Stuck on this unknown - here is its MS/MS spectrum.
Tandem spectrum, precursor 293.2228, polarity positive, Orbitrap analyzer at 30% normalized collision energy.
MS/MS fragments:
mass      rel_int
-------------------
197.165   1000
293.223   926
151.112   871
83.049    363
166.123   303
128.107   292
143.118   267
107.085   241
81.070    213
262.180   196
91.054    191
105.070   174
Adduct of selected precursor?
[M+H]+
Q: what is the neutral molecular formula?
C17H28N2O2
SMILES:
C1(NC2C3CCOC3C23CCCC3)CCCC1C(=O)NC
